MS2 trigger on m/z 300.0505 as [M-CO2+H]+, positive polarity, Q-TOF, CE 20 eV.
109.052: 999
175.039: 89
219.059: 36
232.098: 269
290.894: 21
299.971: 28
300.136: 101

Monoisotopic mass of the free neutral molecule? 343.0326
Elemental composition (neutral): C14H11F2NO5S
Precursor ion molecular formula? C13H12F2NO3S+
Candidate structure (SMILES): Cc1cc(S(=O)(=O)Nc2ccc(C(=O)O)cc2O)c(F)cc1F
